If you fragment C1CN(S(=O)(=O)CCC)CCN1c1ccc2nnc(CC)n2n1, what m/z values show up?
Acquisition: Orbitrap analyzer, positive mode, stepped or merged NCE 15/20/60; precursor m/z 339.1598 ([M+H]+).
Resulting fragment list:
Dominant (above 30% of base peak): 339.159 [C14H23N6O2S+]
Intermediate (5-30%): 56.049 [C3H6N+]	149.082 [C7H9N4+]	176.093 [C8H10N5+]	190.108 [C9H12N5+]	204.124 [C10H14N5+]	231.135 [C11H15N6+]
Minor (below 5%): 121.076	135.079	177.101 [C8H11N5+]	203.104 [C9H11N6+]	233.151 [C11H17N6+]
